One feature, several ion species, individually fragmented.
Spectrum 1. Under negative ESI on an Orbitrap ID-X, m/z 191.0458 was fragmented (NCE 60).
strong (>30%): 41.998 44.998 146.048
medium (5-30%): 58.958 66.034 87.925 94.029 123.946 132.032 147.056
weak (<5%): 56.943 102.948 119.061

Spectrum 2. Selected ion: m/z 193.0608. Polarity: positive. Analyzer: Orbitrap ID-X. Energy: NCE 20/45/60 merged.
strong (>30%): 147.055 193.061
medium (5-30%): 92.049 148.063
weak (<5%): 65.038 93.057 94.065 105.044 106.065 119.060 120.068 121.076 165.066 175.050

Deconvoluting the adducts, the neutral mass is 192.0531 from 191.0458 as [M-H]-; 192.0535 from 193.0608 as [M+H]+.
Molecular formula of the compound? C9H8N2O3
Can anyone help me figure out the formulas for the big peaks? from the [M+H]+ precursor, 148.063 C8H8N2O+, 147.055 C8H7N2O+, 120.068 C7H8N2+, 119.060 C7H7N2+
Candidate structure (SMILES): c1(=O)[nH]c2ccc(CC(=O)O)cc2[nH]1
